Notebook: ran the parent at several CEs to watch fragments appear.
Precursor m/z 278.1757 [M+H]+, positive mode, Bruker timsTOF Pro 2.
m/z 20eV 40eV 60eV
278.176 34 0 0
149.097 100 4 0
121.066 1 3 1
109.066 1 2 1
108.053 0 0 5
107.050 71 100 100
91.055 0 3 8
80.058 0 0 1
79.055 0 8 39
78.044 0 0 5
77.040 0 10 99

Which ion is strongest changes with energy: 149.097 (C10H13O+) at the low end, 107.050 (C7H7O+) at the high end.
Identify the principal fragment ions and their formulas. 149.097 C10H13O+, 107.050 C7H7O+, 79.055 C6H7+, 77.040 C6H5+. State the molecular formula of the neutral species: C16H23NO3. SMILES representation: CC(C)Oc1ccccc1CN1CC(C)C(C(=O)O)C1.
